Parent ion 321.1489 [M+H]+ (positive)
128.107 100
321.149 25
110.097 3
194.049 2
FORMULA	C16H21ClN4O
PRECURSOR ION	C16H22ClN4O+
FRAGMENTS	128.107 C7H14NO+
RDBE	8
SMILES	Cn1c(CN2CCCC(O)CC2)nnc1-c1ccc(Cl)cc1
INSTRUMENT	Bruker timsTOF Pro 2
COLLISION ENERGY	20 eV
CCS	179.2
